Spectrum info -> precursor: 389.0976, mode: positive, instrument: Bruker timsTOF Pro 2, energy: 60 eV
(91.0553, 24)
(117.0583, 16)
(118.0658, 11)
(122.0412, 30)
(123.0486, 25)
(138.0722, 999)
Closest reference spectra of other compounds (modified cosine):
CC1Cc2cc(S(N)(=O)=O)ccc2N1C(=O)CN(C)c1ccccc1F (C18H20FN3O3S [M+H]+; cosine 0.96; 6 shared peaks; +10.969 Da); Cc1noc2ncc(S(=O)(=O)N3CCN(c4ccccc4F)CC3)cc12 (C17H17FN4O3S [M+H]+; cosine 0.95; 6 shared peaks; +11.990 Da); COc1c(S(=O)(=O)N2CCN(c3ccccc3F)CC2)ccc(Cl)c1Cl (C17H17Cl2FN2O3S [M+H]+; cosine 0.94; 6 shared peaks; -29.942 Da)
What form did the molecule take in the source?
[M+H]+
Monoisotopic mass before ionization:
388.0893
Based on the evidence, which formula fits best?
C19H17FN2O4S
What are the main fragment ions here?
138.0722 C8H9FN+; 122.0412 C7H5FN+
Ring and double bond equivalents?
12
Substructures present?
aniline nitrogen; sulfonamide; benzene ring; piperazine; aryl fluoride
Library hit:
6-{[4-(2-fluorophenyl)piperazin-1-yl]sulfonyl}-2H-chromen-2-one
Structure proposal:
O=c1ccc2cc(S(=O)(=O)N3CCN(c4ccccc4F)CC3)ccc2o1
